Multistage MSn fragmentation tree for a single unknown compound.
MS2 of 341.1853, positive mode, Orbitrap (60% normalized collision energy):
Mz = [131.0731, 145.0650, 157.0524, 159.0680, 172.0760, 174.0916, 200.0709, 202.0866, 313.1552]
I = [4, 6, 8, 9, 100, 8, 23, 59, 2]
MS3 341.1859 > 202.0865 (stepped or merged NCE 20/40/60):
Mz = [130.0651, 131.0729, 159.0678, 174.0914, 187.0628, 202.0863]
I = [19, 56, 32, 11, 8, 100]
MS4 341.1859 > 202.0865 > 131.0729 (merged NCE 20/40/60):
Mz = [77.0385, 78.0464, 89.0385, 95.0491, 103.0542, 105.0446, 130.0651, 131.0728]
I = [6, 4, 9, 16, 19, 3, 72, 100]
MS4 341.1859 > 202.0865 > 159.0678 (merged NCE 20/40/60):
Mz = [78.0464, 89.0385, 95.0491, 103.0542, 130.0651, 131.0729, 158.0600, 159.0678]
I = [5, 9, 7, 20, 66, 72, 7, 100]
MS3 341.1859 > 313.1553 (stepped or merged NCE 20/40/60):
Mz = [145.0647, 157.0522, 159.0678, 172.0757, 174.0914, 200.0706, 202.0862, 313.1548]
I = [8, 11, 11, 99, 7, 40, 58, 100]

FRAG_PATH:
C20H25N2O3+ -(C8H13NO)-> C12H12NO2+ -(C3H3O2)-> C9H9N+
C20H25N2O3+ -(C8H13NO)-> C12H12NO2+ -(C2H3O)-> C10H9NO+
C20H25N2O3+ -(C2H4)-> C18H21N2O3+
The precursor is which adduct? [M+H]+
Elemental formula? C20H24N2O3
Top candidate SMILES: COc1ccc2nc(C)c(C(=O)N3CCOCC4(CCC4)C3)cc2c1
